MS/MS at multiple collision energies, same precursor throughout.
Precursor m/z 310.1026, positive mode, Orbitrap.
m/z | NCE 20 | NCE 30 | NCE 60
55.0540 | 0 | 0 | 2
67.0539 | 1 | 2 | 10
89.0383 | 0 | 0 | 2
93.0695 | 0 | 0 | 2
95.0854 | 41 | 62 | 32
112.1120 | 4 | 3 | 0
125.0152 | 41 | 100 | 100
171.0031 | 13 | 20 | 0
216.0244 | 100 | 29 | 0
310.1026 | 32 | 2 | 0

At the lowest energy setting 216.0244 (C9H11ClNOS+) is the base peak; at the highest, 125.0152 (C7H6Cl+) is.
1. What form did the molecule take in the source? [M+H]+
2. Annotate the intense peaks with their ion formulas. 216.0244 C9H11ClNOS+, 171.0031 C8H8ClS+, 125.0152 C7H6Cl+, 95.0854 C7H11+, 67.0539 C5H7+
3. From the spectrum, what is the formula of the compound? C16H20ClNOS
4. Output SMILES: O=C(CSCc1ccccc1Cl)NC1CC2CCC1C2
5. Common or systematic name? N-bicyclo[2.2.1]hept-2-yl-2-[(2-chlorobenzyl)sulfanyl]acetamide
